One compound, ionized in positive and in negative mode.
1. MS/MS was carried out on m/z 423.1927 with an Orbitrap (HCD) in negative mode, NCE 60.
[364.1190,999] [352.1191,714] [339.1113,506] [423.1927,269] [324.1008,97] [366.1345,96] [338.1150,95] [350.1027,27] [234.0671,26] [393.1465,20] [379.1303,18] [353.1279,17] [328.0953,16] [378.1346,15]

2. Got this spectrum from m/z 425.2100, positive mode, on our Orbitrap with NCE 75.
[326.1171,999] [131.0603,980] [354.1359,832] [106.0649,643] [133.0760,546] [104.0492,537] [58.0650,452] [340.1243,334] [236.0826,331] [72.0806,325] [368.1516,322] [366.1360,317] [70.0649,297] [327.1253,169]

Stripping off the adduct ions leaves 424.2000 from 423.1927 as [M-H]-, 424.2027 from 425.2100 as [M+H]+.
Molecular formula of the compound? C25H24N6O
Which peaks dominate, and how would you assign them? from the [M-H]- precursor, 366.1345 C22H16N5O-; 364.1190 C22H14N5O-; 352.1191 C21H14N5O-; 339.1113 C20H13N5O-; 324.1008 C20H12N4O-
What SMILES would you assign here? CN1CCN(c2ccc3nc(-c4ccc5nc(-c6ccc(O)cc6)[nH]c5c4)[nH]c3c2)CC1
Which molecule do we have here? Pibenzimol
